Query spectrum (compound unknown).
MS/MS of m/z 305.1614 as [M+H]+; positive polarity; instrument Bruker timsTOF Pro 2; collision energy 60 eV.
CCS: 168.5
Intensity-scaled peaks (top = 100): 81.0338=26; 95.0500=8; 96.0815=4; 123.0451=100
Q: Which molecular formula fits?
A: C15H20N4O3
Q: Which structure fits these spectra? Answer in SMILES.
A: Cc1cc(C(=O)N2CCCC(O)(Cn3ccnn3)C2)c(C)o1
